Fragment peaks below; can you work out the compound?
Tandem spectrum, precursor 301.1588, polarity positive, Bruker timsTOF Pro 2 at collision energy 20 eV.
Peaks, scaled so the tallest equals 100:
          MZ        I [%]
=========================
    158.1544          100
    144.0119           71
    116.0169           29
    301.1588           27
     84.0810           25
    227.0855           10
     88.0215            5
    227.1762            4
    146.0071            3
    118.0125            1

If [M+H]+ is correct, the neutral compound is 301.1588 - 1.0073 = 300.1515 Da.
My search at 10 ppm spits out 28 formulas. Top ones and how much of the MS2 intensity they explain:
C11H25FN2O4S -1.3 ppm, 53%
C9H19F3N6O2 -2.1 ppm, 50%
C14H24N2O3S +2.5 ppm, 98%
C9H25ClN6OS +5.4 ppm, 53%
C9H22F2N6OS -9.5 ppm, 66%
Evidence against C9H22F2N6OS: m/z 227.1762 is matched only by C12H23N2O2+ from C14H24N2O3S.
Since C14H24N2O3S explains more fragment intensity than any rival, it was chosen (+2.5 ppm, RDBE 4).
Annotated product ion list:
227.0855 C10H15N2O2S+, loss of C4H10O
158.1544 C9H20NO+, loss of C5H5NO2S
144.0119 C5H6NO2S+, loss of C9H19NO
116.0169 C4H6NOS+, loss of C10H19NO2
84.0810 C5H10N+, loss of C9H15NO3S; tetrahydropyridinium (piperidine type)
Substructure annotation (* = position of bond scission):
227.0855 *C1CCN(C(=O)CN2CSCC2=O)CC1
158.1544 *N1CCC(OCC(C)C)CC1
144.0119 *C(=O)CN1CSCC1=O
116.0169 *CN1CSCC1=O
Note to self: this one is C1SCN(CC(=O)N2CCC(OCC(C)C)CC2)C1=O, C14H24N2O3S.
